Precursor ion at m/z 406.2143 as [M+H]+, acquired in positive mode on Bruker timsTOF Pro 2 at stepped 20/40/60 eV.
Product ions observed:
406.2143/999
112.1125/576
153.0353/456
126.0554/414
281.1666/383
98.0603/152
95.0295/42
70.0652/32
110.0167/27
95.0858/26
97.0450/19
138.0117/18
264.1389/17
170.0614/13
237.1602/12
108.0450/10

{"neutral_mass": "405.2064", "candidate_formulas": "C21H28FN3O4 (+1.6 ppm), C13H27N9O6 (-3.5 ppm), C24H27N3O3 (+4.4 ppm); 80 CHNOPSFCl formulas within 10 ppm", "formula": "C21H28FN3O4", "precursor_ion": "C21H29FN3O4+", "diagnostic_ions": "70.0652 = pyrrolinium (proline/pyrrolidine immonium)", "smiles": "COc1ccc(F)cc1C(=O)NC1CN(C(=O)CC2CCNC2=O)CC(C)(C)C1"}
